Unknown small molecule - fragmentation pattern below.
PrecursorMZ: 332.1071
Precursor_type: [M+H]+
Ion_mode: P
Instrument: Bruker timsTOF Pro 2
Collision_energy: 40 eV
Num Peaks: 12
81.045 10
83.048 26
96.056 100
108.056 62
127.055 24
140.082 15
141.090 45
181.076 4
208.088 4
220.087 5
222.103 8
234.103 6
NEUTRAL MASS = 331.0991
PRECURSOR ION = C16H18N3O3S+
FRAGMENTS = 140.082 C6H10N3O+; 127.055 C10H7+; 108.056 C5H6N3+; 96.056 C4H6N3+; 81.045 C4H5N2+
FORMULA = C16H17N3O3S
RDBE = 10
GROUPS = methoxy; aniline nitrogen; sulfonamide; benzene ring; pyrazole
SMILES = COCCn1ccc(NS(=O)(=O)c2cccc3ccccc23)n1
